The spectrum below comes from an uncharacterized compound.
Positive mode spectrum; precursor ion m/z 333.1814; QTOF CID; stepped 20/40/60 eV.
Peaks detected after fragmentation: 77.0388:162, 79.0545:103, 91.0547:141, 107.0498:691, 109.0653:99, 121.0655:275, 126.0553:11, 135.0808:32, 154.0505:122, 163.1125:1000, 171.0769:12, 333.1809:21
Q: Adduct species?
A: [M+H]+
Q: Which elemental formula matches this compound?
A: C18H24N2O4
Q: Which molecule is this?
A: 3-(2,5-dioxopyrrolidin-1-yl)-N-{[2-(2-methylpropoxy)phenyl]methyl}propanamide
Q: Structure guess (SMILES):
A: CC(C)COc1ccccc1CNC(=O)CCN1C(=O)CCC1=O
